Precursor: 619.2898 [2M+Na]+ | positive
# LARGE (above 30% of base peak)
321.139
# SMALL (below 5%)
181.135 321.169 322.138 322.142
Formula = C15H20F2N2O2
Smiles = CNC(=O)C1(COC)CCCN1Cc1cc(F)ccc1F
Instrument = Bruker timsTOF Pro 2
Collision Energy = stepped 20/40/60 eV
Ccs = 242.7
